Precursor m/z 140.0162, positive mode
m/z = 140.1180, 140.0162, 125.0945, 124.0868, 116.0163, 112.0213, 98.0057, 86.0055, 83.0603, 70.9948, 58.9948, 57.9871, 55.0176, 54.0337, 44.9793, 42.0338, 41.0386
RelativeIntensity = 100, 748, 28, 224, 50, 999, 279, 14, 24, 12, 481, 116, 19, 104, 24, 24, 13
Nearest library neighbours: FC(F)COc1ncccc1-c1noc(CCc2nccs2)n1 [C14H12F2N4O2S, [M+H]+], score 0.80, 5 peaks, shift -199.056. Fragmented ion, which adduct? [M+H-H2O]+. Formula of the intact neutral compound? C6H7NO2S. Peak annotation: 112.0213 C5H6NS+; 98.0057 C4H4NS+. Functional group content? carboxylic acid; thiazole. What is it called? 3-(2-Thiazolyl)propionic acid. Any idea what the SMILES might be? O=C(O)CCc1nccs1. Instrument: Orbitrap ID-X, MSn scans merged into one pseudo-MS2. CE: merged NCE 20/40/45/60.
